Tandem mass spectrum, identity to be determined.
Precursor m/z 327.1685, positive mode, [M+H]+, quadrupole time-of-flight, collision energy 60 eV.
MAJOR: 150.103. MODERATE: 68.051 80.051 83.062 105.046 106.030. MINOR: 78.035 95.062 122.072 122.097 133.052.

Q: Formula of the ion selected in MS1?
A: C15H19N8O+
Q: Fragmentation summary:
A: 150.103 C8H12N3+, 83.062 C4H7N2+, 80.051 C5H6N+
Q: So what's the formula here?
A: C15H18N8O
Q: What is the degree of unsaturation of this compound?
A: 11
Q: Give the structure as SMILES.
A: CCc1nc2n(n1)CCCC2NC(=O)Nc1ccc2[nH]nnc2c1
